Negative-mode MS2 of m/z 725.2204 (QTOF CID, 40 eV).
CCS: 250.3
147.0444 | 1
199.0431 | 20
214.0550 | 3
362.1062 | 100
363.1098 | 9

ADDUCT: [2M-H]-
FORMULA: C18H21NO5S
FRAGMENTS: 362.1062 C18H20NO5S-, 214.0550 C9H12NO3S-, 199.0431 C9H11O3S-
GROUPS: carboxylic acid, methoxy, sulfonamide, benzene ring
SMILES: COc1c(C)cc(S(=O)(=O)NC(Cc2ccccc2)C(=O)O)cc1C
NAME: (2R)-2-(4-methoxy-3,5-dimethylbenzenesulfonamido)-3-phenylpropanoic acid
